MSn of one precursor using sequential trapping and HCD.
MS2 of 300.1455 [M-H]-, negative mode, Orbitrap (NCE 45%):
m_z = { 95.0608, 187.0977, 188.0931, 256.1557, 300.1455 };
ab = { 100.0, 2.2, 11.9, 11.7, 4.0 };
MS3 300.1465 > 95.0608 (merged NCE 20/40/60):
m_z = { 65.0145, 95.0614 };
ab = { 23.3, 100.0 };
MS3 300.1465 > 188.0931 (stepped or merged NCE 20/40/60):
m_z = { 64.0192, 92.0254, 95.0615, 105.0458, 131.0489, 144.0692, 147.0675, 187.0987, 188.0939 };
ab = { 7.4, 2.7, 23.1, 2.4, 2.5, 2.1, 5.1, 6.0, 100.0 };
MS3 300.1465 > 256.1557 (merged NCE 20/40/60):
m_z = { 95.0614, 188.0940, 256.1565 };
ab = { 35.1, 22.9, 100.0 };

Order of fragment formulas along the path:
C15H18N5O2- -(C10H11N3O2)-> C5H7N2-
C15H18N5O2- -(C6H8O2)-> C9H10N5-
C15H18N5O2- -(CO2)-> C14H18N5-
formula	C15H19N5O2
smiles	Cc1cc(C)n(-c2ccc(N3CCCC(C(=O)O)C3)nn2)n1
